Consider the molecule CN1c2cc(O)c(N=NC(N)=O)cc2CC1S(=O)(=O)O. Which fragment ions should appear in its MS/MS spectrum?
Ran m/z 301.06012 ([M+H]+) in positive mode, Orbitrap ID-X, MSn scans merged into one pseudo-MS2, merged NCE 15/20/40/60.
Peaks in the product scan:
77.03846 3 C6H5+
78.04626 3 C6H6+
91.05414 7 C7H7+
95.04904 3
104.04933 3 C7H6N+
106.04116 6 C7H6O+
106.06495 3 C7H8N+
117.05720 5 C8H7N+
118.06497 9 C8H8N+
119.07279 5 C8H9N+
132.04424 6 C8H6NO+
132.06800 3
134.05988 7 C8H8NO+
146.05988 36 C9H8NO+
147.06772 100 C9H9NO+
162.05483 5
203.06880 5 C10H9N3O2+
256.03823 10 C9H10N3O4S+
284.03332 34 C10H10N3O5S+
